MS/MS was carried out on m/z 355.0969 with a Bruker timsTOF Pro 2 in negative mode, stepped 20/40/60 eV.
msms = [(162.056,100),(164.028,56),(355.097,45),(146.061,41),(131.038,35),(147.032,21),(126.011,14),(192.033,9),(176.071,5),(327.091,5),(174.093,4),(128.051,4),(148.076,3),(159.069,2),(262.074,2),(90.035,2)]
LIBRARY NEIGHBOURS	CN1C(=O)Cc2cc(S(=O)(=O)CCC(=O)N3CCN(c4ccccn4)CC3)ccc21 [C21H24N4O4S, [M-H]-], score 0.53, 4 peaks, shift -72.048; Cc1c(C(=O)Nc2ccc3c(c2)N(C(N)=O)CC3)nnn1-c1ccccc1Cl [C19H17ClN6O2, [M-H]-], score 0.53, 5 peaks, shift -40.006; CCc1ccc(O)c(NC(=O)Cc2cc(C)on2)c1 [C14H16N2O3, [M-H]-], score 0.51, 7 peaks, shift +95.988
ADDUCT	[M-H]-
FORMULA	C18H17ClN4O2
PRECURSOR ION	C18H16ClN4O2-
FRAGMENTS	192.033 C9H7ClN3-, 162.056 C9H8NO2-, 146.061 C9H8NO-, 128.051 C9H6N-
GROUPS	amide; phenol; benzene ring; aryl chloride
SMILES	CCc1ccc(O)c(NC(=O)c2nnn(-c3ccccc3Cl)c2C)c1
